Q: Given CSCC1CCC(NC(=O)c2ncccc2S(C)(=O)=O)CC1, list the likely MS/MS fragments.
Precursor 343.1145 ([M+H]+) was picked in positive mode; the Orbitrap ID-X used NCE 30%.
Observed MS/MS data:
184.006;100.0 [C7H6NO3S+],95.085;65.7 [C7H11+],201.033;38.9 [C7H9N2O3S+],143.089;20.9 [C8H15S+],61.011;12.2 [C2H5S+],67.054;2.8 [C5H7+],202.017;2.1.
